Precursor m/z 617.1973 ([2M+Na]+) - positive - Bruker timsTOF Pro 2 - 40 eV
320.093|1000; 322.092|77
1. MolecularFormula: C14H19NO4S
2. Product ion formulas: 320.093 C14H19NNaO4S+
